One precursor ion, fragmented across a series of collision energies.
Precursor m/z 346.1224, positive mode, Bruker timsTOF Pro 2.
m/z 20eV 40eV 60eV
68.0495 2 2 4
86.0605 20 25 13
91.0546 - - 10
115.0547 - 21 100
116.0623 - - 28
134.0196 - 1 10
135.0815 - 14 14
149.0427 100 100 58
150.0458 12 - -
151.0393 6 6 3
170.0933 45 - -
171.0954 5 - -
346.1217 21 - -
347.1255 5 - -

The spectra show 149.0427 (C9H9S+) as the strongest signal at low energy, with 115.0547 (C9H7+) taking its place at high energy.
1. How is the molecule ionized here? [M+H]+
2. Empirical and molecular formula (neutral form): C17H19N3O3S
3. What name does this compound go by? (3R,5R)-1-(3,4-dihydro-1H-2-benzothiopyran-1-carbonyl)-5-(3-methyl-1,2,4-oxadiazol-5-yl)pyrrolidin-3-ol
4. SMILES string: Cc1noc(C2CC(O)CN2C(=O)C2SCCc3ccccc32)n1
